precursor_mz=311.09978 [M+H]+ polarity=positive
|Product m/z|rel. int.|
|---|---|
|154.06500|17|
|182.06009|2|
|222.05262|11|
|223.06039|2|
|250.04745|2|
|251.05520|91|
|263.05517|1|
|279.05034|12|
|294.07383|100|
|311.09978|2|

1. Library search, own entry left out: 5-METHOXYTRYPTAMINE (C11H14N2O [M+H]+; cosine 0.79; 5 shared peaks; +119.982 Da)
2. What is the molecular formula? C15H13F3N2O2
3. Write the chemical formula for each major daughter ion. 294.07383 C15H11F3NO2+, 279.05034 C14H8F3NO2+, 251.05520 C13H8F3NO+, 222.05262 C12H7F3N+
4. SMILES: COc1ccc(Nc2cccc(C(F)(F)F)c2)c(C(N)=O)c1
5. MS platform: Orbitrap ID-X, MSn scans merged into one pseudo-MS2
6. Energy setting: NCE 15/20/40/60 merged
